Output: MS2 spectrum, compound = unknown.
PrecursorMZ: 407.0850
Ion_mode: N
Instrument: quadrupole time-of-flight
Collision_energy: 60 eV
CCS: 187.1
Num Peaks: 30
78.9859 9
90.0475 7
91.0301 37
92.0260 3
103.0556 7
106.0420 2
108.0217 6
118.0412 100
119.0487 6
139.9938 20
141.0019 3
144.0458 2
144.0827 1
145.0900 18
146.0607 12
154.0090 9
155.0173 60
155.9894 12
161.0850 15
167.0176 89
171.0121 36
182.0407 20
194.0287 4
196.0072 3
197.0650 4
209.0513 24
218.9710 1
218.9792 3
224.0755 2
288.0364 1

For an [M-H]- ion, the uncharged species has mass 407.0850 + 1.0073 = 408.0923 Da.
224 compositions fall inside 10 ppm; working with C17H20N4O4S2 (-0.8 ppm; RDBE 10).
My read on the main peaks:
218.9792 C7H7O4S2-, loss of C10H12N4
209.0513 C8H9N4OS-, loss of C9H10O3S
197.0650 C10H13O2S-, loss of C7H6N4O2S
155.0173 C7H7O2S-, loss of C10H12N4O2S
141.0019 C6H5O2S-, loss of C11H14N4O2S
118.0412 C6H4N3-, loss of C11H15NO4S2
78.9859 CH3O2S-, loss of C16H16N4O2S
Q: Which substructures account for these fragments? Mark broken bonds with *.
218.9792 *S(=O)(=O)c1ccc(S(C)(=O)=O)cc1
155.0173 *c1ccc(S(C)(=O)=O)cc1
118.0412 *c1nnc2ccccn12
78.9859 *S(C)(=O)=O
Pretty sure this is CCCC(NS(=O)(=O)c1ccc(S(C)(=O)=O)cc1)c1nnc2ccccn12 - formula checks out as C17H20N4O4S2.
